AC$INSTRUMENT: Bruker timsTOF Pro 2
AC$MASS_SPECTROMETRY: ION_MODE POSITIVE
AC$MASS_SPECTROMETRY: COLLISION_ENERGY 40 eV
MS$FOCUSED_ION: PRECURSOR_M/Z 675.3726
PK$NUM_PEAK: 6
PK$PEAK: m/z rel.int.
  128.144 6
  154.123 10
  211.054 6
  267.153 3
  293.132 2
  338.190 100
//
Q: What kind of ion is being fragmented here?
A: [2M+H]+
Q: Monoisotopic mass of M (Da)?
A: 337.1824
Q: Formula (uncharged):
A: C17H27N3O2S
Q: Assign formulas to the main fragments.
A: 338.190 C17H28N3O2S+; 154.123 C9H16NO+; 128.144 C8H18N+
Q: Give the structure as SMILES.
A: CCNC(=O)c1cc(NC(=O)N2CCC(C(C)C)CC2)c(C)s1
